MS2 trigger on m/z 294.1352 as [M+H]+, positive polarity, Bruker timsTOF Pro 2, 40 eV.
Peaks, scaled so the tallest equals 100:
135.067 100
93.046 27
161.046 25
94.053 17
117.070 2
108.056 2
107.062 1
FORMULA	C16H15N5O
NAME	3-(2,3-dihydro-1H-inden-2-yl)-1-{[1,2,4]triazolo[4,3-a]pyridin-3-yl}urea
SMILES	c12ccccc1CC(NC(=O)Nc1nnc3ccccn13)C2
